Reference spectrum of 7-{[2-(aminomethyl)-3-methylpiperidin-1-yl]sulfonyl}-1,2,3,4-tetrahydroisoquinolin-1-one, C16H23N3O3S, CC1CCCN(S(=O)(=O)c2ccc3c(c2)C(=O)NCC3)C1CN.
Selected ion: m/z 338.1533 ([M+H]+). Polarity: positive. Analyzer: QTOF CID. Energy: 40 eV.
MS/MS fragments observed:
ions:
  321.1278: 0.059  # C16H21N2O3S+
  253.0651: 0.064  # C11H13N2O3S+
  239.0490: 0.051  # C10H11N2O3S+
  227.0496: 0.065  # C9H11N2O3S+
  212.0386: 0.034  # C9H10NO3S+
  210.0225: 0.271  # C9H8NO3S+
  146.0604: 1.000  # C9H8NO+
  118.0659: 0.129  # C8H8N+
  112.1128: 0.063  # C7H14N+
  110.0968: 0.056  # C7H12N+
  98.0967: 0.037  # C6H12N+
